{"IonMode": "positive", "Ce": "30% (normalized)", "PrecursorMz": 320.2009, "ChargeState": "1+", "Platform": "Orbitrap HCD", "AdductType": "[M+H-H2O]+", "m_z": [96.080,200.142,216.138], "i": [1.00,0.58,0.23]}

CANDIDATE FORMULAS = C22H27NO2 (0.0 ppm), C14H29ClFN5O (-0.8 ppm), C14H31N3O4S (+2.0 ppm); 12 CHNOPSFCl formulas within 5 ppm
FORMULA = C22H27NO2
PRECURSOR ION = C22H26NO+
FRAGMENTS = 216.138 C14H18NO+, 200.142 C14H18N+, 96.080 C6H10N+
CLASS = Carbonyl compounds
NP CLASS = Alkaloids / Lysine alkaloids / Piperidine alkaloids
SMILES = N1(C)C(CC(=O)c2ccccc2)CCCC1CC(O)c1ccccc1
NAME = lobeline
